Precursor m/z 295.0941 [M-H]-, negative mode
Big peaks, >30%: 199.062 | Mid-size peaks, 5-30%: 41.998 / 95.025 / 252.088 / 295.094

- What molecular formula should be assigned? C14H12N6O2
- Assign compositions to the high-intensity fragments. 199.062 C10H7N4O-, 95.025 C4H3N2O-, 41.998 CNO-
- Which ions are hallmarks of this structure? 41.998 = cyanate
- In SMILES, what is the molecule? Cc1nc(-c2cccc(NC(=O)c3ccc(=O)[nH]n3)c2)n[nH]1
- MS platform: Orbitrap ID-X
- CE: 30% (normalized)
